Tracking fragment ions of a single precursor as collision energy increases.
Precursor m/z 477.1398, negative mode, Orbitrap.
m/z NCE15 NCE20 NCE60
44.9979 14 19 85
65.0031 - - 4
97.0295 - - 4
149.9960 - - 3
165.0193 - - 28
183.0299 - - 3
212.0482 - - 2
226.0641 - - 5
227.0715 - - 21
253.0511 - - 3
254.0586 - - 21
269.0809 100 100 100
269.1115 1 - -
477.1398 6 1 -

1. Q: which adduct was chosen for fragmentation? [M+HCOO]-
2. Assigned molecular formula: C22H24O9
3. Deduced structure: c1c(OC2OC(CO)C(O)C(O)C2O)cc2c(c1OC)C(=O)CC(c1ccccc1)O2
4. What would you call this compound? 5-MethoxyPinocembroside
